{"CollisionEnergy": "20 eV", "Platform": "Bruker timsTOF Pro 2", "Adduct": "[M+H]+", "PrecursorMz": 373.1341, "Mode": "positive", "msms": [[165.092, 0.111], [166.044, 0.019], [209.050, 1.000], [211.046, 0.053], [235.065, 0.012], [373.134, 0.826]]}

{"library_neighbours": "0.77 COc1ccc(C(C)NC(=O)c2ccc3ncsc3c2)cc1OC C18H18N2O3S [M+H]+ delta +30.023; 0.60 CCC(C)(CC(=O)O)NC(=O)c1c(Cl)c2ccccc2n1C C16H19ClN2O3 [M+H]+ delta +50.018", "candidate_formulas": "C15H27ClF2N2S2 (-1.1 ppm), C18H20N4O3S (+3.3 ppm), C14H24F3N2O2PS (+5.4 ppm), C17H24O7S (+6.9 ppm), C11H22F5N2O4P (+8.3 ppm); 112 CHNOPSFCl formulas within 10 ppm", "formula": "C18H20N4O3S", "precursor_ion": "C18H21N4O3S+", "fragments": "209.050 C8H9N4OS+, 165.092 C10H13O2+", "smiles": "COc1ccc(C(C)NC(=O)c2cnc(-c3cnn(C)c3)s2)c(OC)c1", "name": "N-[1-(2,4-dimethoxyphenyl)ethyl]-2-(1-methyl-1H-pyrazol-4-yl)-1,3-thiazole-5-carboxamide"}
